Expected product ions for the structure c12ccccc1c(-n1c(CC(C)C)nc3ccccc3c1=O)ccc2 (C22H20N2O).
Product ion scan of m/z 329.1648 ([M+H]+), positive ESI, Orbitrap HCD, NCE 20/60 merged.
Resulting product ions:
WEAK (up to 5%):
285.102 [C19H13N2O+] 120.044
MEDIUM (5 to 30%):
210.128 154.065 168.081 271.087 [C18H11N2O+] 287.118 [C19H15N2O+]
STRONG (over 30%):
329.165 [C22H21N2O+]
